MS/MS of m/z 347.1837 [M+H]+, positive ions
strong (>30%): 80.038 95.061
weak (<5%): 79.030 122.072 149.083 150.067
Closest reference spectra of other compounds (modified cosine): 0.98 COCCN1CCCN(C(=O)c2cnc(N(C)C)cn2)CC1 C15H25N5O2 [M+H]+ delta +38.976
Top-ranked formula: C16H22N6O3
Major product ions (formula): 150.067 C7H8N3O+; 122.072 C6H8N3+; 95.061 C5H7N2+; 80.038 C4H4N2+
Structure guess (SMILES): CCn1cc(OC2COCC2NC(=O)c2cnc(N(C)C)cn2)cn1
So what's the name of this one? 5-(dimethylamino)-N-[(3S,4S)-4-[(1-ethyl-1H-pyrazol-4-yl)oxy]oxolan-3-yl]pyrazine-2-carboxamide
MS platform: Bruker timsTOF Pro 2
Which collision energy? 60 eV
Collision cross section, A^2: 181.6
